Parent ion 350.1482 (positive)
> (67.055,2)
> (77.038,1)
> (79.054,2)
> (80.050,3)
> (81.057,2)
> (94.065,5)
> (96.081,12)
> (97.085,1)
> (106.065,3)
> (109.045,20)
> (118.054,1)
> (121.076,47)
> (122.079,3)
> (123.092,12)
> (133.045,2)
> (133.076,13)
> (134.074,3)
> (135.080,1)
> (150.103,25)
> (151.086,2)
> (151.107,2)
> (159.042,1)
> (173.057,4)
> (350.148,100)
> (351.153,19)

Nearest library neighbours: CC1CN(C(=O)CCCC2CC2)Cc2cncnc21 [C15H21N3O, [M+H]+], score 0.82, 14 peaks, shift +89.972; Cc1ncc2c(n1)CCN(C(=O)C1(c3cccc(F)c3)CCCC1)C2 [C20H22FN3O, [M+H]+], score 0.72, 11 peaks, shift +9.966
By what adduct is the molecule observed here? [M+H]+
Molecular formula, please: C18H18F3N3O
Assign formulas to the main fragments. 150.103 C8H12N3+, 133.076 C8H9N2+, 123.092 C7H11N2+, 121.076 C7H9N2+, 96.081 C6H10N+
Propose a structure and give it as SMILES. CC1CN(C(=O)CC(c2ccccc2)C(F)(F)F)Cc2cncnc21
Instrument: Bruker timsTOF Pro 2
Energy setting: 20/40/60 eV combined
Collision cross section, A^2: 180.1
